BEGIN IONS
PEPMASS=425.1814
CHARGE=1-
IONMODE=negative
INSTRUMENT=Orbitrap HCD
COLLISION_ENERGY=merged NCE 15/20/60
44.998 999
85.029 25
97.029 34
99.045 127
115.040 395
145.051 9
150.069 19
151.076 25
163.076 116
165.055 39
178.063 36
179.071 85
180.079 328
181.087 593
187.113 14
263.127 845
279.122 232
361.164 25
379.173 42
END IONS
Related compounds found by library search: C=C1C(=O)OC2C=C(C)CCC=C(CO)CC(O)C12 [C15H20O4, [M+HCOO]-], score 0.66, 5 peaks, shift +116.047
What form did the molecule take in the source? [M+HCOO]-
Possible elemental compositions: C18H30F2O4S (-0.2 ppm), C21H27ClF2N2 (+0.3 ppm), C20H28O7 (-0.8 ppm), C21H32O2S2 (-3.1 ppm); 35 CHNOPSFCl formulas within 5 ppm
Chemical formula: C20H28O7
Which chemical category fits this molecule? Lipids and lipid-like molecules > Prenol lipids > Monoterpenoids
Detected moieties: ester; ketone; alcohol
Translate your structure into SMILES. C(=O)(OC1C(=O)C(CO)=CC(OC(=O)C(C)=CC)C1C(C)C)C(C)=CCO
